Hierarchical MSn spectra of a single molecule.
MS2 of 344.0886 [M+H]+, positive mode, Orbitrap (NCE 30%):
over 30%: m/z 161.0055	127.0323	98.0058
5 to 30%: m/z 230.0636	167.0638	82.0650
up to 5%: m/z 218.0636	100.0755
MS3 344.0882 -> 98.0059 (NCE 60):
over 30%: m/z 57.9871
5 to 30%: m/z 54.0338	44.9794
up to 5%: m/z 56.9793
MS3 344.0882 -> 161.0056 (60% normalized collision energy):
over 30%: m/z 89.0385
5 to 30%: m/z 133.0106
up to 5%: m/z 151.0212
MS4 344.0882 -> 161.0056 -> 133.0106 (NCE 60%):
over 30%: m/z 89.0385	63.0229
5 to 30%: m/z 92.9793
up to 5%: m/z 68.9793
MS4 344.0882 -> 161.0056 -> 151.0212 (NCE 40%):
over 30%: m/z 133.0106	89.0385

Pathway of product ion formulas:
C17H18N3OS2+ -(C13H14N2OS)-> C4H4NS+
C17H18N3OS2+ -(C8H13N3S)-> C9H5OS+ -(CO)-> C8H5S+
Formula	C17H17N3OS2
Smiles	O=C(NCC1CCN1Cc1nccs1)c1csc2ccccc12
